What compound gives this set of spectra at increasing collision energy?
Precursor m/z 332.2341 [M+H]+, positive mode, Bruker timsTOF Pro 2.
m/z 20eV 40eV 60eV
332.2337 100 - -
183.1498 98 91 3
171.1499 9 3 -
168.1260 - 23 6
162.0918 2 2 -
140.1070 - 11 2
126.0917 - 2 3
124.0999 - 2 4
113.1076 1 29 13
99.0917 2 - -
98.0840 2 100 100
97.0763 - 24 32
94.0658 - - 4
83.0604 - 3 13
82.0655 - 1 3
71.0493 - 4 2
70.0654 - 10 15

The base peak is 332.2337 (C19H30N3O2+) when the collision energy is low and 98.0840 (C5H10N2+) when it is high.
Question: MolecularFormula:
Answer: C19H29N3O2
Question: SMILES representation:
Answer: Cc1ccccc1NC(=O)CCN1CCN(CC2CCCO2)CC1
